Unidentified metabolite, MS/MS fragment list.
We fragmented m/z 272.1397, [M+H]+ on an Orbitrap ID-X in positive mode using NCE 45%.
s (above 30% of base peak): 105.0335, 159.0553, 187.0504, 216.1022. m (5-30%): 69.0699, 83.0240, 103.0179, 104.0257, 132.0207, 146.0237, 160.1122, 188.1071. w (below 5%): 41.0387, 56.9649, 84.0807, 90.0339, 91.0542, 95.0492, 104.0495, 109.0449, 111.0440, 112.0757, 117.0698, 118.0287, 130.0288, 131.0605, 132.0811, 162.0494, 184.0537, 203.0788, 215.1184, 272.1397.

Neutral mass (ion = [M+H]+): 272.1397 - 1.0073 = 271.1324 Da.
Considering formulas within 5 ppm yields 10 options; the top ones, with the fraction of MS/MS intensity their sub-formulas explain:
C7H19ClFN7O +0.2 ppm, 52%
C8H17N9S -1.3 ppm, 16%
C15H17N3O2 +1.3 ppm, 97%
C12H18FN3O3 -2.9 ppm, 36%
C13H22NO3P -4.8 ppm, 30%
Selected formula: C15H17N3O2 (error +1.3 ppm, RDBE 9).
Product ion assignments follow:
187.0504 C10H7N2O2+, loss of piperidine (C5H11N)
160.1122 C11H14N+, loss of C4H4N2O2
159.0553 C9H7N2O+, loss of C6H11NO
105.0335 C7H5O+, loss of C8H13N3O; benzoyl
103.0179 C7H3O+, loss of C8H15N3O
Likely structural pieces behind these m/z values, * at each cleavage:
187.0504 *C(=O)c1ccc(-c2nc(C)no2)cc1
159.0553 *c1ccc(-c2nc(C)no2)cc1
105.0335 *C(=O)c1ccc(*)cc1
103.0179 *C(=O)c1ccc(*)cc1
Formula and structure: C15H17N3O2; Cc1noc(-c2ccc(C(=O)N3CCCCC3)cc2)n1
